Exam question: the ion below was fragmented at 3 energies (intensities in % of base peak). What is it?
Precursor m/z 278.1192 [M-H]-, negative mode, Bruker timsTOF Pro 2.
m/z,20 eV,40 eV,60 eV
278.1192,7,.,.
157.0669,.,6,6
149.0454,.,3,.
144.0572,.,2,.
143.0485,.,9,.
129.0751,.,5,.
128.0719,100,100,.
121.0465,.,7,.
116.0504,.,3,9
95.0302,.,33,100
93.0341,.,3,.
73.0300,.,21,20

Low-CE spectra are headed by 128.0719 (C6H10NO2-); high-CE spectra are headed by 95.0302 (C6H4F-).
1. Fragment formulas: 128.0719 C6H10NO2-; 95.0302 C6H4F-; 73.0300 C3H5O2-
2. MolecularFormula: C15H18FNO3
3. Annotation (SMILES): C1(N(C(=O)CCc2ccccc2F)C(C)C(=O)O)CC1
4. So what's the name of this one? 2-[N-cyclopropyl-3-(2-fluorophenyl)propanamido]propanoic acid
